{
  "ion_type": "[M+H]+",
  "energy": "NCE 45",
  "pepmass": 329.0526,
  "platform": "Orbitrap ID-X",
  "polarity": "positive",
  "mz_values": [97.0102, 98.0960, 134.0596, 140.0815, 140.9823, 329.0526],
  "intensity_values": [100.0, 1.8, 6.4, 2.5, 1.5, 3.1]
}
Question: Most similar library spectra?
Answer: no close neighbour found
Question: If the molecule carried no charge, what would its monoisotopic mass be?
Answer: 328.0453
Question: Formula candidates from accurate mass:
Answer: C15H12N4OS2 (+0.2 ppm), C20H6F2N2O (+1.5 ppm), C12H13N2O7P (-2.2 ppm), C12H10F2N4O3S (+3.5 ppm), C12H5FN8O3 (-4.7 ppm); 54 CHNOPSFCl formulas within 5 ppm
Question: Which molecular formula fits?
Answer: C15H12N4OS2
Question: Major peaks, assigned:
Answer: 97.0102 C5H5S+
Question: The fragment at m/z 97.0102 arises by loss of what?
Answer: C10H8N4OS
Question: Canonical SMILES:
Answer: COc1ccc(-c2nnc3sc(Cc4cccs4)nn23)cc1
